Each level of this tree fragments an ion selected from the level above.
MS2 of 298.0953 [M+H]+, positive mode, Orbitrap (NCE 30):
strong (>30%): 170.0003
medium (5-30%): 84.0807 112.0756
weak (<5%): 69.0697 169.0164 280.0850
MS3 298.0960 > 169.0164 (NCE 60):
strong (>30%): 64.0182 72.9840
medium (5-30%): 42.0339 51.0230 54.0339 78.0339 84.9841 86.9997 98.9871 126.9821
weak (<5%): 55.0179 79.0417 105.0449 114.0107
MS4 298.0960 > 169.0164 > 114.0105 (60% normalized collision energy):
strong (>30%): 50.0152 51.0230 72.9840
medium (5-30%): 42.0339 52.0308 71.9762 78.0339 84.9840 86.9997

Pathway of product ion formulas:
C13H17ClN3O3+ -(C6H11NO2)-> C7H6ClN2O+ -(C2HNO)-> C5H5ClN+
Question: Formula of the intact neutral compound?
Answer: C13H16ClN3O3
Question: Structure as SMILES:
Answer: COc1ncc(C(=O)NC2CCCCNC2=O)cc1Cl
